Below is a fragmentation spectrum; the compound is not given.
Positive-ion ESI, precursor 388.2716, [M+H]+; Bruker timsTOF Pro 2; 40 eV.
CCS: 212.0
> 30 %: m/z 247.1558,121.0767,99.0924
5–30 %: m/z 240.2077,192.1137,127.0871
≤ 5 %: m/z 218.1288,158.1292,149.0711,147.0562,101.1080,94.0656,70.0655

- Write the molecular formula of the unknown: C21H33N5O2
- What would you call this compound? N-cyclohexyl-N-methyl-2-[4-(4,5,6,7-tetrahydro-1H-indazole-5-carbonyl)piperazin-1-yl]acetamide
- Resolved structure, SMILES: CN(C(=O)CN1CCN(C(=O)C2CCc3[nH]ncc3C2)CC1)C1CCCCC1
